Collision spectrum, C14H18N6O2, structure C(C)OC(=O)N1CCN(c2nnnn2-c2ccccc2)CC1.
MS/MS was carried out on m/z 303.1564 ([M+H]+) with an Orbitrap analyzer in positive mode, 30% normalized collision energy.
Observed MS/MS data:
56.049:14 70.065:32 83.060:36 85.076:22 92.049:30 117.045:11 119.060:14 134.071:17 160.087:38 203.129:100 229.109:34 260.140:36
